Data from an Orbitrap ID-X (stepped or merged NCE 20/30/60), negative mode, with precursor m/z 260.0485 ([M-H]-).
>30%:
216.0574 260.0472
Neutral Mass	261.0557
Precursor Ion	C14H11ClNO2-
Formula	C14H12ClNO2
Class	Benzoic acids and derivatives
Name	tolfenamic acid
Smiles	Cc1c(Cl)cccc1Nc1ccccc1C(=O)O
